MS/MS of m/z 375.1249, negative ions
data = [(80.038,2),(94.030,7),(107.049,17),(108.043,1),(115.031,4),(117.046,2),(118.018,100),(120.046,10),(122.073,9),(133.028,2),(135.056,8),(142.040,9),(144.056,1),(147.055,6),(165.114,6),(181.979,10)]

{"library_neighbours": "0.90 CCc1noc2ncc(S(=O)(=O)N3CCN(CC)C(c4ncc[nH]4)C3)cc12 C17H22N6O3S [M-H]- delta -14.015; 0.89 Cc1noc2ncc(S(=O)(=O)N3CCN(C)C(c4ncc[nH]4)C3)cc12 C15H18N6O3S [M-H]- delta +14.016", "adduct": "[M-H]-", "candidate_formulas": "C16H20N6O3S (+1.1 ppm), C14H22F2N6S2 (+1.7 ppm), C13H27ClFN2O5P (-2.2 ppm), C10H25ClN6O5S (+6.9 ppm), C11H18F2N10OS (-8.5 ppm); 126 CHNOPSFCl formulas within 10 ppm", "formula": "C16H20N6O3S", "groups": "tertiary amine; sulfonamide; pyridine; piperazine; imidazole", "smiles": "[nH]1ccnc1C1CN(S(=O)(=O)c2cnc3onc(CC)c3c2)CCN1C", "name": "4-({3-ethyl-[1,2]oxazolo[5,4-b]pyridin-5-yl}sulfonyl)-2-(1H-imidazol-2-yl)-1-methylpiperazine", "instrument": "Bruker timsTOF Pro 2", "collision_energy": "60 eV", "ccs": "178.9"}
